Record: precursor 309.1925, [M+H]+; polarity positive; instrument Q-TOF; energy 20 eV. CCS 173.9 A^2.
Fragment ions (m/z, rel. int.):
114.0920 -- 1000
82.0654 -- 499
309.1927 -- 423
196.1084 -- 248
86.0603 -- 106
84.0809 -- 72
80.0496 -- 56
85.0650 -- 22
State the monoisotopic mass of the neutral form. 308.1848. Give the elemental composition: C15H24N4O3. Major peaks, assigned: 196.1084 C9H14N3O2+; 114.0920 C6H12NO+; 82.0654 C5H8N+. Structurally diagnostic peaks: 84.0809 = tetrahydropyridinium (piperidine type). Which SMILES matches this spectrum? c1(N(C)C2CCN(OC)CC2)ncc(C(=O)OCC)c(C)n1.
